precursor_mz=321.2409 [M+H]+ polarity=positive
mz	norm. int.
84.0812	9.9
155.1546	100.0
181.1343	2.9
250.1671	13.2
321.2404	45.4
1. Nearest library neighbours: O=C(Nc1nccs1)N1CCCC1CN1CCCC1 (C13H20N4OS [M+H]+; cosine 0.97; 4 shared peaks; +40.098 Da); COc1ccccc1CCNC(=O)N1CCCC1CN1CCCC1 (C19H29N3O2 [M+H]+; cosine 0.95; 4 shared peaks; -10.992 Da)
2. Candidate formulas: C15H33ClN4O (-2.1 ppm), C16H28N6O (+3.6 ppm), C20H32O3 (-4.8 ppm), C16H36N2S2 (+5.1 ppm); 13 CHNOPSFCl formulas within 10 ppm
3. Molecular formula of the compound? C16H28N6O
4. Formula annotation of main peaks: 250.1671 C12H20N5O+; 155.1546 C9H19N2+; 84.0812 C5H10N+
5. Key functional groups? tertiary amine, urea, pyrrolidine
6. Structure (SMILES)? CCn1nc(C)c(CNC(=O)N2CCCC2CN2CCCC2)n1
7. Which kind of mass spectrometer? Bruker timsTOF Pro 2
8. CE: 20 eV
9. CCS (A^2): 182.5
